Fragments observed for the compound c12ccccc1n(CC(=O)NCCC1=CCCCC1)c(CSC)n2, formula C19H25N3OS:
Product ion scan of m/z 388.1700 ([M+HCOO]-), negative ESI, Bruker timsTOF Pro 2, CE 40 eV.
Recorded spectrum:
130.0537:10[C8H6N2-] 131.0615:6[C8H7N2-] 145.0776:49[C9H9N2-] 161.0173:40[C8H5N2S-] 176.0417:100[C9H8N2S-] 177.0510:3[C9H9N2S-] 296.1778:10[C18H22N3O-] 327.1424:6
CCS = 193.1
